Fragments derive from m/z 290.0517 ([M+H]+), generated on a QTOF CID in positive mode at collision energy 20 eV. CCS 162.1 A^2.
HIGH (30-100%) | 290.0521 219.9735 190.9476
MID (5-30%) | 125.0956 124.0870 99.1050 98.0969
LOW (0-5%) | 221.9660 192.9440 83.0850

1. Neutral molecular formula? C11H15NO4S2
2. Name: 4-[(3,3-dimethylpyrrolidin-1-yl)sulfonyl]thiophene-2-carboxylic acid
3. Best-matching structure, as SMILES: CC1(C)CCN(S(=O)(=O)c2csc(C(=O)O)c2)C1
